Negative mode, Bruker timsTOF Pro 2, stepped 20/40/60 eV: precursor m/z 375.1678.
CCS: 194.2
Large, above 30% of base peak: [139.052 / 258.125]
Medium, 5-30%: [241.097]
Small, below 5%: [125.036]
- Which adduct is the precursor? [M+HCOO]-
- Write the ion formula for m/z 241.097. C14H13N2O2-
- Formula: C17H22N4O3
- Total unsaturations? 9
- Functional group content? amide, aniline nitrogen, benzene ring, pyrimidine
- Structure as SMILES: N(CCC(N)=O)(Cc1cc(=O)n(C)c(=O)n1C)c1cccc(C)c1
- What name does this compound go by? 3-{[(1,3-dimethyl-2,6-dioxo-1,2,3,6-tetrahydropyrimidin-4-yl)methyl](3-methylphenyl)amino}propanamide
